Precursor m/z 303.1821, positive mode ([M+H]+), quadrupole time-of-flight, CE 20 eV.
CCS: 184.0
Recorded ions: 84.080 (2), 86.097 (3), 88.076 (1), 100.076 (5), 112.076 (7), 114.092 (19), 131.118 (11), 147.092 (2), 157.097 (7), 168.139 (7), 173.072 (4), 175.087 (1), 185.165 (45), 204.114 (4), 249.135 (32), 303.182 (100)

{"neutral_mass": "302.1743", "fragments": "249.135 C12H17N4O2+, 185.165 C10H21N2O+, 168.139 C10H18NO+, 157.097 C7H13N2O2+, 131.118 C6H15N2O+, 114.092 C6H12NO+, 112.076 C6H10NO+, 100.076 C5H10NO+", "formula": "C16H22N4O2", "rdbe": "8", "smiles": "CN1CCOC(CN(CC2CC2)C(=O)c2cc(C#N)c[nH]2)C1"}
